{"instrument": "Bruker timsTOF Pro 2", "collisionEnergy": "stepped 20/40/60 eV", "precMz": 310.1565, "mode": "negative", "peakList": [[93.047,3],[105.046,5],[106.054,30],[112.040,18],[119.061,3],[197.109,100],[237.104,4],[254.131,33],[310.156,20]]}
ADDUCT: [M-H]-
NEUTRAL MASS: 311.1634
FORMULA: C18H21N3O2
RDBE: 10
GROUPS: amide, benzene ring, pyridine
SMILES: O=C(CC)NCC(=O)Nc1cc(CCc2ccccc2)ccn1
